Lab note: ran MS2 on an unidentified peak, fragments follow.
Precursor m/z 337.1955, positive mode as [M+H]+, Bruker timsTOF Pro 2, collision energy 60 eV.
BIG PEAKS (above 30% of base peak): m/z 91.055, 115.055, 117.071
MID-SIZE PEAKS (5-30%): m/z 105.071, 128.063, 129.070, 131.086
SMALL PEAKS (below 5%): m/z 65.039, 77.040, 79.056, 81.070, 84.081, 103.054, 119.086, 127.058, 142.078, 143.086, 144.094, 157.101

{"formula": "C18H28N2O2S", "smiles": "CC1(C)C(NCC2CCN(S(C)(=O)=O)C2)CC1c1ccccc1", "name": "N-[(1-methanesulfonylpyrrolidin-3-yl)methyl]-2,2-dimethyl-3-phenylcyclobutan-1-amine"}
